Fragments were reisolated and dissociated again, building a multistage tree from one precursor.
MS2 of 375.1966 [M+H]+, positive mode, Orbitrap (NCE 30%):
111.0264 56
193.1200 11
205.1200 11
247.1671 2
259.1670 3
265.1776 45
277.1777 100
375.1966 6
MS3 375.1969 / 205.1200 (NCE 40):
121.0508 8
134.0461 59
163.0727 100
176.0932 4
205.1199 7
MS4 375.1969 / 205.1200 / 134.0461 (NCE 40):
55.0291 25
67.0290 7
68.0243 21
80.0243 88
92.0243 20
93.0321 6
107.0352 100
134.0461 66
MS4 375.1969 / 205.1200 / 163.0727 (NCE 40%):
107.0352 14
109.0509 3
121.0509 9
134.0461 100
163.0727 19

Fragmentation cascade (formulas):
C18H27N6OS+, minus C9H14OS gives C9H13N6+, minus C3H6 gives C6H7N6+
- What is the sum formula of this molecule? C18H26N6OS
- Compound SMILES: CCCn1cnc2c(NCc3ccc(C)s3)nc(NC(CC)CO)nc21
- Name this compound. GV-58
